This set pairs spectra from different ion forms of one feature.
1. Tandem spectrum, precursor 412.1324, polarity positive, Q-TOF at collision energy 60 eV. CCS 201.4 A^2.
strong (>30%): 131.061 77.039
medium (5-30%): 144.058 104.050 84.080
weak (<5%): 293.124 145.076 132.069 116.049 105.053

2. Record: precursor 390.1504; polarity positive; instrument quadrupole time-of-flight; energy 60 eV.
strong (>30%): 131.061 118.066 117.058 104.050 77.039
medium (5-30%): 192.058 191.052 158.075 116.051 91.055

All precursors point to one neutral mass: 389.1432 from 412.1324 as [M+Na]+; 389.1431 from 390.1504 as [M+H]+.
Which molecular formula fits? C20H19N7S. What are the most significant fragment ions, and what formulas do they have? from the [M+H]+ precursor, 192.058 C9H10N3S+; 191.052 C9H9N3S+; 91.055 C7H7+; 77.039 C6H5+. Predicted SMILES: c1(C)ccccc1-c1nnc(SCc2nnnn2-c2ccccc2)n1CC=C.
